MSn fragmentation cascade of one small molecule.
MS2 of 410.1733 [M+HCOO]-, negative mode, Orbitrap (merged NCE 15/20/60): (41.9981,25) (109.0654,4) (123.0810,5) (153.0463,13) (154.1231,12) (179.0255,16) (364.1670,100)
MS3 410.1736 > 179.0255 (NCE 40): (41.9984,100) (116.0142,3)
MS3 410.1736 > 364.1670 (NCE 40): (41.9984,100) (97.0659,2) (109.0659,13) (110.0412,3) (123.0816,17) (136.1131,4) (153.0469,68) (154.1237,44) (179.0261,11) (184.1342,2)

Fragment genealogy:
C19H25FN3O6- -(CH2O2)-> C18H23FN3O4-
{"formula": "C18H24FN3O4", "smiles": "NC(=O)c1cc(NC(=O)N2CCOCC2C2CCCCC2O)ccc1F"}
